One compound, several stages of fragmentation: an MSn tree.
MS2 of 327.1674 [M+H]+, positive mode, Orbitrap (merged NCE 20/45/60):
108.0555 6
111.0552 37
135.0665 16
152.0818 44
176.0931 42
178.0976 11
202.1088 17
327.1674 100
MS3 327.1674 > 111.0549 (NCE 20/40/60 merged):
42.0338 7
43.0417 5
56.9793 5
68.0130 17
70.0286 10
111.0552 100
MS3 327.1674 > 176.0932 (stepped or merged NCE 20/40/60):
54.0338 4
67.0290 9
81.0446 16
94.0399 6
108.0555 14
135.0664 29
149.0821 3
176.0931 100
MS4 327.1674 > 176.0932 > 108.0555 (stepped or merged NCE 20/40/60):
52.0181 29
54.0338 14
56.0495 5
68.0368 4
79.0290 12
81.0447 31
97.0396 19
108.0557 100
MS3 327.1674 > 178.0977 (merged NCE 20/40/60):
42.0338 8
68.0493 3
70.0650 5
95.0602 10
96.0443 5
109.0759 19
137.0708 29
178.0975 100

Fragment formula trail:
C15H19N8O+ -(C10H12N6)-> C5H7N2O+
C15H19N8O+ -(C7H9N3O)-> C8H10N5+ -(C3H4N2)-> C5H6N3+
C15H19N8O+ -(C6H7N5)-> C9H12N3O+
{"formula": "C15H18N8O", "smiles": "COc1cc(N2CCN(c3nccn4c(C)nnc34)CC2)ncn1"}
